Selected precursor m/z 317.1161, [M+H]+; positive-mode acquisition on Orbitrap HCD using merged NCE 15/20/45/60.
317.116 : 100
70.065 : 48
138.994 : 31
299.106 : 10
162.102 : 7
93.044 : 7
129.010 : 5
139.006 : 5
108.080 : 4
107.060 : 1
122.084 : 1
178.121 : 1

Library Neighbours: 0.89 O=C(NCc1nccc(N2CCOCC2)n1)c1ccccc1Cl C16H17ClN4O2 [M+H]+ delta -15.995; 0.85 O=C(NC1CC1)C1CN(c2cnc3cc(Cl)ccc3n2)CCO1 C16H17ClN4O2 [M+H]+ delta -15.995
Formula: C16H17ClN4O
Fragments: 299.106 C16H16ClN4+; 162.102 C9H12N3+; 138.994 C7H4ClO+; 108.080 C7H10N+; 93.044 C5H5N2+; 70.065 C4H8N+
Diagnostic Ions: 70.065 = pyrrolinium (proline/pyrrolidine immonium)
Smiles: O=C(NCc1nccc(N2CCCC2)n1)c1cccc(Cl)c1
